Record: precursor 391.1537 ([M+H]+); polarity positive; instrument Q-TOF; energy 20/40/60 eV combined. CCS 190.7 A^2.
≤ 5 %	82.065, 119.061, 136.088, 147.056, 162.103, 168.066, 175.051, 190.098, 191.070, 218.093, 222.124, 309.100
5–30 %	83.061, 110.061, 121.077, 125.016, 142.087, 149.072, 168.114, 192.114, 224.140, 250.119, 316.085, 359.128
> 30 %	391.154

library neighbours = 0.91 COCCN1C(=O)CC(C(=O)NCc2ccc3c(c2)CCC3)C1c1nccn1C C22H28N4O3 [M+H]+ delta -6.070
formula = C19H23ClN4O3
precursor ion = C19H24ClN4O3+
fragments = 359.128 C18H20ClN4O2+; 316.085 C16H15ClN3O2+; 224.140 C11H18N3O2+; 149.072 C8H9N2O+; 125.016 C7H6Cl+; 121.077 C7H9N2+; 110.061 C6H8NO+; 83.061 C4H7N2+
neutral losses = CH4O (methanol) to 359.128
smiles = COCCN1C(=O)CC(C(=O)NCc2ccccc2Cl)C1c1nccn1C
